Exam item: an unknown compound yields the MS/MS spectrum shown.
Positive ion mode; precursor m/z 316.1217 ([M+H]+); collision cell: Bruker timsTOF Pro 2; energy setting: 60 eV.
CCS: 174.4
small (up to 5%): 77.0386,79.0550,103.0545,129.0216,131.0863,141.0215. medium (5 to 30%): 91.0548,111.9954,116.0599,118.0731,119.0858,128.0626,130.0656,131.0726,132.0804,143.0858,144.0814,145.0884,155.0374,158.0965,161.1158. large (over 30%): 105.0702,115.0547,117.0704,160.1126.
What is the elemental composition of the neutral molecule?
C17H18ClN3O
Annotated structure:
CC(C(=O)Nc1ccc(Cl)cn1)N1CCc2ccccc2C1
Proposed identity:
N-(5-chloropyridin-2-yl)-2-(1,2,3,4-tetrahydroisoquinolin-2-yl)propanamide
